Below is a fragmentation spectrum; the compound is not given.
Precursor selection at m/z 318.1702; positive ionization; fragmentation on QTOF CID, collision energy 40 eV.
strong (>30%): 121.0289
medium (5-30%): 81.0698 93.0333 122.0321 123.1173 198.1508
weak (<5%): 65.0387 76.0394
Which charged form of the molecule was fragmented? [M+H]+. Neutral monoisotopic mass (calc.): 317.1627. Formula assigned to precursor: C18H24NO4+. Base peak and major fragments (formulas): 198.1508 C11H20NO2+, 123.1173 C9H15+, 121.0289 C7H5O2+, 93.0333 C6H5O+, 81.0698 C6H9+. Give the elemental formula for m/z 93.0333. C6H5O+. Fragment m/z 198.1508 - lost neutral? C7H4O2. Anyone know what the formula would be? C18H23NO4. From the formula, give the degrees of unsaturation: 8. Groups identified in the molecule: ester; amide; phenol; benzene ring. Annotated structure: CC(NC(=O)COC(=O)c1ccccc1O)C1CC2CCC1C2.
